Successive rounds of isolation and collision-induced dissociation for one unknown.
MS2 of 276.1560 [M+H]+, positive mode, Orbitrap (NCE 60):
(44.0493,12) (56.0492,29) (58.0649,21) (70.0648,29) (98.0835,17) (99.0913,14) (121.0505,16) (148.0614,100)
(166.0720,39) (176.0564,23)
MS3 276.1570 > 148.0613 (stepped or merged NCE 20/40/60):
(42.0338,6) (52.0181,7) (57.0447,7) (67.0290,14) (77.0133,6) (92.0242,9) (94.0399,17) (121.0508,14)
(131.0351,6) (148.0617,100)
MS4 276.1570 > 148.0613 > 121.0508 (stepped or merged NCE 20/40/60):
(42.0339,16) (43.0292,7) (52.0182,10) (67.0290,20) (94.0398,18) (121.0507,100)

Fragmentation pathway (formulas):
C12H18N7O+ -(C6H12N2O)-> C6H6N5+ -(CHN)-> C5H5N4+
What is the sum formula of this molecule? C12H17N7O. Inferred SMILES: CC1CNCCN1C(=O)Cn1cnc2c(N)ncnc21.
